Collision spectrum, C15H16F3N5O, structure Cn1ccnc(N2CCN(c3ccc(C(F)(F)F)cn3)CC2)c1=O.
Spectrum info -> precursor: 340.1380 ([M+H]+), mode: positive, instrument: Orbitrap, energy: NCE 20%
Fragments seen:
S >30%: m/z 340.1375 [C15H17F3N5O+] 189.0633 [C8H8F3N2+] 152.0817 [C7H10N3O+]
W <5%: m/z 216.0743 [C9H9F3N3+] 215.0790 [C10H10F3N2+]
